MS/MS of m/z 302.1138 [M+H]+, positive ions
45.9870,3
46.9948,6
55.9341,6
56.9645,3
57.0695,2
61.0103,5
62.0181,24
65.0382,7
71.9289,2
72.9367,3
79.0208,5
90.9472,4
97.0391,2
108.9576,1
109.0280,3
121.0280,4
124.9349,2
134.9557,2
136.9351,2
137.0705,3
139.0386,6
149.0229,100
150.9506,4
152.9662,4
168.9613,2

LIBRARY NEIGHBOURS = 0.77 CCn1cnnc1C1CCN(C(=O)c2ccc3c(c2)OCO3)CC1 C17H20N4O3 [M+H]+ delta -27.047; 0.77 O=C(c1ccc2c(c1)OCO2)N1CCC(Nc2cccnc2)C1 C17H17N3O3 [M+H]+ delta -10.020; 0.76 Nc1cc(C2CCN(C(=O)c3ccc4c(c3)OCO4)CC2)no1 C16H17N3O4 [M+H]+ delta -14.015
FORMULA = C15H15N3O4
PRECURSOR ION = C15H16N3O4+
GROUPS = amide, benzene ring
SMILES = c1cc(C(=O)NCCCn2ncccc2=O)cc2c1OCO2
INSTRUMENT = Orbitrap ID-X
COLLISION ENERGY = NCE 60
